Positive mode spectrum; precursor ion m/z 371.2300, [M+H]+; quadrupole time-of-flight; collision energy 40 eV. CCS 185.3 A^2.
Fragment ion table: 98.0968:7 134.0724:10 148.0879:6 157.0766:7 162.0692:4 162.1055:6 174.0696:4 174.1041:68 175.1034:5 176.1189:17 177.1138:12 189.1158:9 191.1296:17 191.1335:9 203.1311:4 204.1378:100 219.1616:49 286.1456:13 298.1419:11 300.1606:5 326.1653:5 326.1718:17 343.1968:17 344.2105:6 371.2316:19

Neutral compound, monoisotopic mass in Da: 370.2230. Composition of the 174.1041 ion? C10H12N3+. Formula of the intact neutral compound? C18H26N8O. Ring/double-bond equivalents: 10. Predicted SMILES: Cc1nc(C(=O)N2CCn3cnnc3C2)nc(N2CCC(N(C)C)C2)c1C.
